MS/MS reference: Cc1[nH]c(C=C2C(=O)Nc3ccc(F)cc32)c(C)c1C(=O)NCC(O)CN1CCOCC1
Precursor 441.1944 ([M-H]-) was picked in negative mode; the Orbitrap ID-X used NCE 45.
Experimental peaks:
intense, over 30%: 255.0931	441.1929 [C23H26FN4O4-]
moderate, 5 to 30%: 92.0504 [C6H6N-]	192.0789	294.1041
faint, up to 5%: 41.9983 [CNO-]	280.0885	355.1651
